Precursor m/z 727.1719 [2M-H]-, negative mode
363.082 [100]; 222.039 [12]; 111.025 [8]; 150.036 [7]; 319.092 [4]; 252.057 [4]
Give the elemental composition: C17H17FN2O4S. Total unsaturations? 10. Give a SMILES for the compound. c1(C(=O)N2CCC(C(=O)O)C2)sc(COc2ccc(F)cc2)nc1C. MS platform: Bruker timsTOF Pro 2. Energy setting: 20/40/60 eV combined. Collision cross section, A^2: 255.3.
